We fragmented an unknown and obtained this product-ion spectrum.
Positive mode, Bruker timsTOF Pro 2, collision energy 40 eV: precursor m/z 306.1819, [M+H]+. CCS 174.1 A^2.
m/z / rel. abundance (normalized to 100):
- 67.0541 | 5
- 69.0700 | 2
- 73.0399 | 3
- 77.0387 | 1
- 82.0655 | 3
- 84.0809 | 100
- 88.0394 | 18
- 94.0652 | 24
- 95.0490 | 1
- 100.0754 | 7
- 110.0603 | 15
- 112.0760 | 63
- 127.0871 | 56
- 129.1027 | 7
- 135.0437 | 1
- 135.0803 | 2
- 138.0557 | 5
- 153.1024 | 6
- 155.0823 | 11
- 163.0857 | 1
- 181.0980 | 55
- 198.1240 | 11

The [M+H]+ assignment implies a neutral mass of 306.1819 - 1.0073 = 305.1746 Da.
15 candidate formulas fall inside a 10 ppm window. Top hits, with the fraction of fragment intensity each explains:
C16H23N3O3 +2.2 ppm, 100%
C10H24N7O2P +5.6 ppm, 100%
C9H20FN9O2 +7.3 ppm, 100%
Fragment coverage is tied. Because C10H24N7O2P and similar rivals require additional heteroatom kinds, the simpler C16H23N3O3 is chosen (+2.2 ppm; RDBE 7).
Fragment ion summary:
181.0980 C9H13N2O2+, loss of C7H11NO
127.0871 C6H11N2O+, loss of C10H13NO2
112.0760 C6H10NO+, loss of C10H14N2O2
94.0652 C6H8N+, loss of C10H16N2O3
84.0809 C5H10N+, loss of C11H14N2O3; tetrahydropyridinium (piperidine type)
Conclusion: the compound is NC(=O)C1CCCN(C(=O)NCCOc2cccc(C)c2)C1, formula C16H23N3O3.
